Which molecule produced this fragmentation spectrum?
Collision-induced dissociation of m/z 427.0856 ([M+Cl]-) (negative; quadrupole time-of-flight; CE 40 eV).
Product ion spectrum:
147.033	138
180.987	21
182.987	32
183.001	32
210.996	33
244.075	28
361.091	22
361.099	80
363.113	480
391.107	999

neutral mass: 392.1154
fragments: 391.107 C17H19N4O5S-; 363.113 C16H19N4O4S-; 361.099 C16H17N4O4S-
neutral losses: ClH (hydrogen chloride) to 391.107
formula: C17H20N4O5S
groups: lactam; sulfonamide; benzene ring; morpholine; pyrazole
name: 6-{[2-(1-ethyl-1H-pyrazol-4-yl)morpholin-4-yl]sulfonyl}-3,4-dihydro-2H-1,4-benzoxazin-3-one
smiles: CCn1cc(C2CN(S(=O)(=O)c3ccc4c(c3)NC(=O)CO4)CCO2)cn1
